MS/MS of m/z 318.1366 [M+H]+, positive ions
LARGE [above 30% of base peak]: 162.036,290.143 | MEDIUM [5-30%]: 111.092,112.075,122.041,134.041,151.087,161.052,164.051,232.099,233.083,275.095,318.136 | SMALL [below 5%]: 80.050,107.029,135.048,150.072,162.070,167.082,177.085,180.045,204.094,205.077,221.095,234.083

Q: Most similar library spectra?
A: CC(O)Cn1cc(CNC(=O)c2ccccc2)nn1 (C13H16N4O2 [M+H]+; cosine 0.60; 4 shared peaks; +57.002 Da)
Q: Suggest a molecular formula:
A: C15H16FN5O2
Q: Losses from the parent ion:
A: CO (carbon monoxide) to 290.143
Q: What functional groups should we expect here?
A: amide; lactam; benzene ring; piperazine; aryl fluoride
Q: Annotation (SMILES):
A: CC1(C)C(=O)NCCN1C(=O)c1cn(-c2ccc(F)cc2)nn1
Q: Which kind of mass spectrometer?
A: Bruker timsTOF Pro 2
Q: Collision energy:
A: stepped 20/40/60 eV
Q: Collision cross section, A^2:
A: 279.1
